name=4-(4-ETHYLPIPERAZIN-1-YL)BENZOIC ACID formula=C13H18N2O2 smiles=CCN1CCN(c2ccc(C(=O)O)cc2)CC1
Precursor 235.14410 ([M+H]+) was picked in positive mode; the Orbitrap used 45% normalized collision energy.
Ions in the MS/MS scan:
Ion m/z	72.08074	164.07079	120.08091	44.04956	84.08080	118.06524	176.07089	235.14443	119.07312	103.05428	86.09644	204.08966
Relative	1.000	0.721	0.499	0.303	0.238	0.218	0.145	0.097	0.079	0.077	0.068	0.068
assignment	C4H10N+	C9H10NO2+	C8H10N+	C2H6N+	C5H10N+	C8H8N+	C10H10NO2+	C13H19N2O2+	C8H9N+	C8H7+	C5H12N+	C11H12N2O2+
